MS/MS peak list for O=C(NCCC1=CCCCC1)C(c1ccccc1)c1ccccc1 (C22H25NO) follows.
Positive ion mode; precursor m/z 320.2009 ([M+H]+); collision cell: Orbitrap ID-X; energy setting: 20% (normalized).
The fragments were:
large (above 30% of base peak):
320.2006 [C22H26NO+] 212.1071 [C14H14NO+] 196.1120 [C14H14N+] 167.0855 [C13H11+] 126.1275 [C8H16N+]
medium (5-30%):
224.1071 [C15H14NO+] 150.0912 [C9H12NO+] 134.0599 [C8H8NO+] 109.1010 [C8H13+]
small (below 5%):
67.0541 [C5H7+] 58.0649
